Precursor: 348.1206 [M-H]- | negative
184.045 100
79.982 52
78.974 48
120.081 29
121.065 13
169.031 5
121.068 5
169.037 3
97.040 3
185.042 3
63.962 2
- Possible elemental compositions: C14H21F2N3O3S (+2.0 ppm), C10H20FN9S2 (+3.3 ppm), C13H24Cl2F3N3 (-5.9 ppm), C10H17F2N9OS (+9.7 ppm); 74 CHNOPSFCl formulas within 10 ppm
- Which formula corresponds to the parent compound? C14H21F2N3O3S
- Formula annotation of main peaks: 97.040 C4H5N2O-; 79.982 H2NO2S-; 78.974 HNO2S-
- Neutral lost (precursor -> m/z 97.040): C10H15F2NO2S
- Rings/DBs: 5
- Write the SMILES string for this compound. Cc1ccc(C)c(S(=O)(=O)NCCNC(=O)N(C)CC(F)F)c1
- Which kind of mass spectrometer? Bruker timsTOF Pro 2
- Which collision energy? 60 eV
- CCS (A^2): 180.7
